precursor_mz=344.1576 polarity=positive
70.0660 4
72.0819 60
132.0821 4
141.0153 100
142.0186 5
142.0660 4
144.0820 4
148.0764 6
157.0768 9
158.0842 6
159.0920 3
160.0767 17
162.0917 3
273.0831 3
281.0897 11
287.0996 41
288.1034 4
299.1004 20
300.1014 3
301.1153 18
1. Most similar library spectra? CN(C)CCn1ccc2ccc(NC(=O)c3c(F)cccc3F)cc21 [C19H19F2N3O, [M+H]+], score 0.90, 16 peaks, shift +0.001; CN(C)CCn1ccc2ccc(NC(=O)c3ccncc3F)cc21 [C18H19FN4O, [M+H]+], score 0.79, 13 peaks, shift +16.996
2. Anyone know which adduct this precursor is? [M+H]+
3. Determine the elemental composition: C19H19F2N3O
4. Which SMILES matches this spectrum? CN(C)CCn1ccc2cc(NC(=O)c3c(F)cccc3F)ccc21
5. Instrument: Bruker timsTOF Pro 2
6. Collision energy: 40 eV
7. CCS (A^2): 180.7
